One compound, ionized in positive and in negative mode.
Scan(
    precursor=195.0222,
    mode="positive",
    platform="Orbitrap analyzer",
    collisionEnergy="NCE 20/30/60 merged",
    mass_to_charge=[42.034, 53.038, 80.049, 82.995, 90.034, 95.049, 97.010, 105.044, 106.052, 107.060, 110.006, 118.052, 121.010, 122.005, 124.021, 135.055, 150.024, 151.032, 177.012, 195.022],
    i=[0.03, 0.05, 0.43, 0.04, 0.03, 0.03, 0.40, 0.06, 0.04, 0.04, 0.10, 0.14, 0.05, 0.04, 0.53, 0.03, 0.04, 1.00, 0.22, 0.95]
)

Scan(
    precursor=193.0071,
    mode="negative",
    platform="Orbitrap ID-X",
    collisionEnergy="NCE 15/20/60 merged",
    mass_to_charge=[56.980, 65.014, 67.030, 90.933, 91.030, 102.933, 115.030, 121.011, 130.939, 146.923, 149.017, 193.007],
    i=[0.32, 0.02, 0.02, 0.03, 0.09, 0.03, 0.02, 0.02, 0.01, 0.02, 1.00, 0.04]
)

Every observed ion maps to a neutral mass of 194.0149 from 195.0222 as [M+H]+, 194.0144 from 193.0071 as [M-H]-.
1. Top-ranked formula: C8H6N2O2S
2. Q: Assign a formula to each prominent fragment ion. from the [M+H]+ precursor, 177.012 C8H5N2OS+, 151.032 C7H7N2S+, 150.024 C7H6N2S+, 82.995 C4H3S+
3. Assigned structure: O=C(O)c1ccc(-c2ccn[nH]2)s1
